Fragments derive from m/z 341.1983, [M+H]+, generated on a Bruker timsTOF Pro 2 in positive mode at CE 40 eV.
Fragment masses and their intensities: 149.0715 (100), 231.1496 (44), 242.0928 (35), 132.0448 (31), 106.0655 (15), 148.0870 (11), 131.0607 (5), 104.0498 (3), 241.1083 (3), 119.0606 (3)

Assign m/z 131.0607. C8H7N2+. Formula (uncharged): C19H24N4O2. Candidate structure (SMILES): O=C(NC1CCCCC1)c1ccc(NCc2noc(C3CC3)n2)cc1.
